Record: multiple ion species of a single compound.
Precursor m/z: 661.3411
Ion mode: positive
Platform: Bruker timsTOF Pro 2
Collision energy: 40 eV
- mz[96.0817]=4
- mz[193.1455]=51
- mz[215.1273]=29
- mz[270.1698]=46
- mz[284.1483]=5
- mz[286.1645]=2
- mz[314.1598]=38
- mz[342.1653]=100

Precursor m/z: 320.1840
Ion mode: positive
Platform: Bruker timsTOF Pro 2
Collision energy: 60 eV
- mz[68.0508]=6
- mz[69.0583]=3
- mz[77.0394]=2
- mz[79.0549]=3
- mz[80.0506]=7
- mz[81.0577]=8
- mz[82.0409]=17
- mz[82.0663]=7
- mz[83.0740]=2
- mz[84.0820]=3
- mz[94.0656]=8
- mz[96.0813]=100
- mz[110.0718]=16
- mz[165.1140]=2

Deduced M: 319.1759 from 661.3411 as [2M+Na]+, 319.1767 from 320.1840 as [M+H]+.
1. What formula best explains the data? C14H21N7O2
2. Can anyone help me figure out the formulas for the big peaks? from the [M+H]+ precursor, 110.0718 C5H8N3+, 96.0813 C6H10N+, 94.0656 C6H8N+, 82.0409 C3H4N3+, 81.0577 C5H7N+
3. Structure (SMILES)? CCn1ncnc1CN1CCCC(n2cc(C(=O)OC)nn2)C1
